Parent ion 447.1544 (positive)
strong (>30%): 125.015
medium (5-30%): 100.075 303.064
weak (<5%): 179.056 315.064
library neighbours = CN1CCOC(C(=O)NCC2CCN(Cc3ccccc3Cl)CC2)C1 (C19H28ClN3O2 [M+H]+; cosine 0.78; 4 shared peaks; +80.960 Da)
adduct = [M+H]+
neutral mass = 446.1469
candidate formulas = C20H23ClN6O4 (+0.4 ppm), C20H31ClN2O3S2 (+1.5 ppm), C17H27Cl2F3N4O2 (+1.8 ppm), C12H26F4N4O7S (+2.9 ppm), C23H22ClF3N4 (-3.1 ppm); 128 CHNOPSFCl formulas within 5 ppm
formula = C20H23ClN6O4
precursor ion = C20H24ClN6O4+
smiles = Cn1c(=O)n(Cc2ccc(Cl)cc2)c(=O)c2c1nc(CN1CCOCC1)n2CC(N)=O
instrument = Orbitrap ID-X
collision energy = NCE 60%
